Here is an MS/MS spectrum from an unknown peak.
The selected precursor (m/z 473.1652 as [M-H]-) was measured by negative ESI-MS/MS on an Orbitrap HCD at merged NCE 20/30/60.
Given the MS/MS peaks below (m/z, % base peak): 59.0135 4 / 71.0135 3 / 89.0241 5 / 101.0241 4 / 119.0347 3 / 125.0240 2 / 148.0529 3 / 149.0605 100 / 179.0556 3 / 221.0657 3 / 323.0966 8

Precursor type [M-H]-; M(neutral) = 473.1652 + 1.0073 = 474.1725 Da.
Against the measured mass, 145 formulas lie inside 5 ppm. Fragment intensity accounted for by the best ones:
C18H22N10O6 +0.2 ppm, 100%
C22H31FO8S +0.2 ppm, 100%
C21H30O12 -2.6 ppm, 100%
Parsimony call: C21H30O12 (-2.6 ppm, RDBE 7) beats C18H22N10O6, which covers the fragments equally but needs more heteroatom kinds.
Consistent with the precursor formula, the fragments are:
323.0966 C12H19O10-, loss of C9H10O2
149.0605 C9H9O2-, loss of C12H20O10
101.0241 C4H5O3-, loss of C17H24O9
89.0241 C3H5O3-, loss of C18H24O9
59.0135 C2H3O2-, loss of C19H26O10; acetate or sugar cross-ring ion
For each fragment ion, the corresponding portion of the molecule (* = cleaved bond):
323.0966 *C1OC(COC2OC(CO)C(O)C(O)C2O)C(O)C(O)C1O
149.0605 *Oc1ccc(CC=C)cc1O
101.0241 *C(O)C(O)C(*)CO
Identified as C=CCc1ccc(OC2OC(COC3OC(CO)C(O)C(O)C3O)C(O)C(O)C2O)c(O)c1 (molecular formula C21H30O12).
